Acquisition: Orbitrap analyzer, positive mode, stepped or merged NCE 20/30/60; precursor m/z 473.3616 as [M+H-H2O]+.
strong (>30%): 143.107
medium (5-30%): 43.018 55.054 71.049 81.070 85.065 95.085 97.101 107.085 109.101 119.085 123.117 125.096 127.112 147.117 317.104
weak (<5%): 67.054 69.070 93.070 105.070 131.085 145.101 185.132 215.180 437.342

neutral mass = 490.3658
formula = C30H50O5
fragments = 143.107 C8H15O2+, 125.096 C8H13O+, 123.117 C9H15+, 119.085 C9H11+, 109.101 C8H13+, 107.085 C8H11+, 85.065 C5H9O+, 71.049 C4H7O+
class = Lipids and lipid-like molecules > Prenol lipids > Terpene glycosides
name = Cycloastragenol
smiles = CC(C)(O)C1CCC(C)(C2C(O)CC3(C)C4CC(O)C5C(C)(C)C(O)CCC56CC46CCC23C)O1
main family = Fabaceae
